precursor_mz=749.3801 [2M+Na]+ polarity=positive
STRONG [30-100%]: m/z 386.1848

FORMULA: C22H25N3O2
PRECURSOR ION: C44H50N6NaO4+
FRAGMENTS: 386.1848 C22H25N3NaO2+
INSTRUMENT: Bruker timsTOF Pro 2
COLLISION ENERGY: 60 eV
CCS: 271.1
